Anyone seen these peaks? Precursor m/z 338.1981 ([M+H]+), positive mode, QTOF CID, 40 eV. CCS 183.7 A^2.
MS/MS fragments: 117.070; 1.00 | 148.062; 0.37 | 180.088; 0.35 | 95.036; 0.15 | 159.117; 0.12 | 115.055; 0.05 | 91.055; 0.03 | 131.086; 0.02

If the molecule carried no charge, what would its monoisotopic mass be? 337.1903
Possible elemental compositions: C19H23N5O (+1.7 ppm), C19H31NS2 (+3.1 ppm), C17H28N3O2P (-3.2 ppm), C11H27N7O3S (+3.6 ppm); 23 CHNOPSFCl formulas within 10 ppm
Formula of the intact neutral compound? C19H23N5O
What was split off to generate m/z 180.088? C12H14
Any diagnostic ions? 91.055 = benzyl/tropylium
Deduced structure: COCc1cc(NC2c3ccccc3CCCC2C)n2ncnc2n1
